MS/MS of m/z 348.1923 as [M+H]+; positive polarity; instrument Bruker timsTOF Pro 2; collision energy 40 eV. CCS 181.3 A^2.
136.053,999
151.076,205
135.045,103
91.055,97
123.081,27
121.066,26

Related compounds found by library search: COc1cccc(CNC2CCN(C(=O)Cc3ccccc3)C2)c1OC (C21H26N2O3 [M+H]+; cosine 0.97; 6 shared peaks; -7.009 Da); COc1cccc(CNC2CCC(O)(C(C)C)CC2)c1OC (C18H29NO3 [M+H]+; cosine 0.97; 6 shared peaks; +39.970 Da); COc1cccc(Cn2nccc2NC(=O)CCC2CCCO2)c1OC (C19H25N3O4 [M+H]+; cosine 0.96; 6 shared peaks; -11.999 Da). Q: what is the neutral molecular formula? C18H25N3O4. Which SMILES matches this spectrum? o1nc(C)nc1C(NCc1cccc(OC)c1OC)C1CCOCC1. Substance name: [(2,3-dimethoxyphenyl)methyl][(3-methyl-1,2,4-oxadiazol-5-yl)(oxan-4-yl)methyl]amine.
